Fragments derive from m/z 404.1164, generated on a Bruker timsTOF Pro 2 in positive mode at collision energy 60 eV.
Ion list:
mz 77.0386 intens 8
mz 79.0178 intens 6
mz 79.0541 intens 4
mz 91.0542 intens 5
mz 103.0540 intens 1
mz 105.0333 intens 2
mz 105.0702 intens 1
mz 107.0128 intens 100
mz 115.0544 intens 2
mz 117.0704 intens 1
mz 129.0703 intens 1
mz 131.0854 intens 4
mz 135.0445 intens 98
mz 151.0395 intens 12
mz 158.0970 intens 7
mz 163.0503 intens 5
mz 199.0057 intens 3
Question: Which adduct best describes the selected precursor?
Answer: [M+H]+
Question: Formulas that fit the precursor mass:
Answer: C20H21NO6S (+0.4 ppm), C22H18N3O3P (+1.4 ppm), C12H20ClF6N3O3 (-1.5 ppm); 163 CHNOPSFCl formulas within 10 ppm
Question: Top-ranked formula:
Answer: C20H21NO6S
Question: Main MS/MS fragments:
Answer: 158.0970 C11H12N+, 135.0445 C8H7O2+, 131.0854 C10H11+, 107.0128 C6H3O2+, 91.0542 C7H7+, 79.0541 C6H7+, 79.0178 C5H3O+, 77.0386 C6H5+
Question: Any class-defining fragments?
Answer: 77.0386 = phenyl
Question: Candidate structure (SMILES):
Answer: O=C(O)C1(c2ccccc2)CCN(S(=O)(=O)c2ccc3c(c2)OCCO3)CC1
